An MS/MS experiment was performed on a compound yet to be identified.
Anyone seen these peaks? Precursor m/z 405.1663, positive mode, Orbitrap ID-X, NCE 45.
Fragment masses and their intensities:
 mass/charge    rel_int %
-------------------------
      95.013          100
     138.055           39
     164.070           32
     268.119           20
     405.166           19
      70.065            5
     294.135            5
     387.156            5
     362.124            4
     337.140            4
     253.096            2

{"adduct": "[M+H]+", "formula": "C21H20N6O3", "smiles": "c1cc(OC)ccc1-n1ncc2c(N3CCN(C(=O)c4ccco4)CC3)ncnc21"}
